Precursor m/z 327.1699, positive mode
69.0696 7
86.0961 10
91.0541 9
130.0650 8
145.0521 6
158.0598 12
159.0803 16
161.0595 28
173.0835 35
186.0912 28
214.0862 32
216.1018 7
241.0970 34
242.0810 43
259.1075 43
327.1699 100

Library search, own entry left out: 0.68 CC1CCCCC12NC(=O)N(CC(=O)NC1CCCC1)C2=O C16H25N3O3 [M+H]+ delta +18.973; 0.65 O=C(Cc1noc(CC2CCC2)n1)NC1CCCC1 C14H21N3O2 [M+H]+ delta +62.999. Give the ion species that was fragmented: [M+H]+. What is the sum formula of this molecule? C19H22N2O3. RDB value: 10. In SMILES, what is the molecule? c1cc(-c2cc(CC(=O)NC3CCCC3)no2)cc2c1OC(C)C2. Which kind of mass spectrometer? Orbitrap ID-X, MSn scans merged into one pseudo-MS2. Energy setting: merged NCE 20/30/40/60.
